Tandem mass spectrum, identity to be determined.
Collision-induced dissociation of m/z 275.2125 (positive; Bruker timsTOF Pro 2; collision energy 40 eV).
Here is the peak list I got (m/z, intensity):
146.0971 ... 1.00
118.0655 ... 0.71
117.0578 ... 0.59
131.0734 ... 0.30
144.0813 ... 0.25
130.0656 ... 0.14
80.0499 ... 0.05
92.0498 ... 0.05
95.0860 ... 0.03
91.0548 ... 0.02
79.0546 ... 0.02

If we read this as [M+H]+, the neutral should be 275.2125 - 1.0073 = 274.2052 Da.
At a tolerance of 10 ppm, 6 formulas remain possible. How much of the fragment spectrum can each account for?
C14H27FN2O2 -1.6 ppm, 1%
C17H26N2O +2.6 ppm, 100%
C15H31O2P -3.4 ppm, 1%
C10H23FN8 +8.2 ppm, 32%
C14H30N2OS -9.7 ppm, 1%
Formula C17H26N2O matches the most product ion signal (+2.6 ppm, 6 rings plus double bonds).
Assign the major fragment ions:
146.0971 C10H12N+, loss of C7H15NO
144.0813 C10H10N+, loss of C7H17NO
131.0734 C9H9N+, loss of C8H18NO
130.0656 C9H8N+, loss of C8H19NO
118.0655 C8H8N+, loss of C9H19NO
117.0578 C8H7N+, loss of C9H20NO
80.0499 C5H6N+, loss of C12H21NO
Structural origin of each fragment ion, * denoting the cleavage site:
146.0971 *C(c1ccccn1)C1CCC1
144.0813 *C(c1ccccn1)C1CCC1
80.0499 *c1ccccn1
These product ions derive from CC1CCCC1(O)CNC(c1ccccn1)C1CCC1, molecular formula C17H26N2O.
